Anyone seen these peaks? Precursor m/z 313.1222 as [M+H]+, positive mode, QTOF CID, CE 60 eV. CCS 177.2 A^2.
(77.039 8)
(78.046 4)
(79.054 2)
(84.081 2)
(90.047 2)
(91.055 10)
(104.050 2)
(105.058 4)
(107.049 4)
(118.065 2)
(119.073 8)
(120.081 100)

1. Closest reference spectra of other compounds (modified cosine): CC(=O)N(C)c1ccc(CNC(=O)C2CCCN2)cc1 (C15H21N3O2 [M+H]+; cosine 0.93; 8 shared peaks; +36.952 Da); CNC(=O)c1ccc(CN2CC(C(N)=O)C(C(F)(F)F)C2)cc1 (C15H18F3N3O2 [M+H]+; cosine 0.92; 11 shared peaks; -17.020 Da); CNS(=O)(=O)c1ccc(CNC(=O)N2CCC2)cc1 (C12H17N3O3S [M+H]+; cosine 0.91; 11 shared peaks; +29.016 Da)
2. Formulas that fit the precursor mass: C14H20N2O4S (+1.7 ppm), C10H13F5N6 (+8.8 ppm), C12H19F3N2O2S (+9.6 ppm); 51 CHNOPSFCl formulas within 10 ppm
3. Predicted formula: C14H20N2O4S
4. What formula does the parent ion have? C14H21N2O4S+
5. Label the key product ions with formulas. 120.081 C8H10N+, 119.073 C8H9N+, 107.049 C7H7O+, 105.058 C7H7N+, 91.055 C7H7+, 78.046 C6H6+, 77.039 C6H5+
6. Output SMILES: CNS(=O)(=O)c1ccc(CN2CCCC2(C)C(=O)O)cc1
